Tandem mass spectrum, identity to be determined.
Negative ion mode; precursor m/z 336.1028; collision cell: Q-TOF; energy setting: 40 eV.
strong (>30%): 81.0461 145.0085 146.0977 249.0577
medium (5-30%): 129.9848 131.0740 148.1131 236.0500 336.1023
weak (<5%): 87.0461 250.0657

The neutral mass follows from [M-H]- as 336.1028 + 1.0073 = 337.1101 Da.
Formula: C15H19N3O4S, +1.3 ppm, RDBE 8 (one of 67 candidates at 10 ppm).
Main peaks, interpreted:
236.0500 C10H10N3O2S-, loss of C5H8O2
148.1131 C10H14N-, loss of C5H4N2O4S
146.0977 C10H12N-, loss of C5H6N2O4S
145.0085 C4H5N2O2S-, loss of C11H13NO2
131.0740 C9H9N-, loss of C6H9N2O4S
129.9848 C3H2N2O2S-, loss of C12H16NO2
81.0461 C4H5N2-, loss of C11H13NO4S
Structure: CCC(Cc1ccc(NS(=O)(=O)c2ccn(C)n2)cc1)C(=O)O (C15H19N3O4S).
Stereochemical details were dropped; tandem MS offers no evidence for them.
